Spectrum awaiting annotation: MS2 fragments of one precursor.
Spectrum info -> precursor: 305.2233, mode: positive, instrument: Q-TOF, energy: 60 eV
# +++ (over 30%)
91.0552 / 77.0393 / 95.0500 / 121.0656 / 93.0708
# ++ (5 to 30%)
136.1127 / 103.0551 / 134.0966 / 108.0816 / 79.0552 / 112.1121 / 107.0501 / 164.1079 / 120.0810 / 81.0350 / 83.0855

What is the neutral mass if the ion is [M+H]+? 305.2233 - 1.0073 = 304.2160 Da.
Formula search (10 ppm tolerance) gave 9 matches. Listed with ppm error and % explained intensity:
C11H28N8S +0.9 ppm, 25%
C18H28N2O2 +3.1 ppm, 100%
C11H25FN8O +8.2 ppm, 39%
C13H26F2N6 -8.8 ppm, 24%
On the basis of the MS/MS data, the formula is C18H28N2O2 (+3.1 ppm; 6 rings and double bonds).
Formulas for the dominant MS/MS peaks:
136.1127 C9H14N+, loss of C9H15NO2
134.0966 C9H12N+, loss of C9H17NO2
121.0656 C8H9O+, loss of C10H20N2O
108.0816 C7H10N+, loss of C11H19NO2
103.0551 C8H7+, loss of C10H22N2O2
95.0500 C6H7O+, loss of C12H22N2O
93.0708 C7H9+, loss of C11H20N2O2
91.0552 C7H7+, loss of C11H22N2O2
77.0393 C6H5+, loss of C12H24N2O2
These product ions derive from CC(C(=O)N(C)C1CCCCC1)N1CCCc2occc2C1, molecular formula C18H28N2O2.
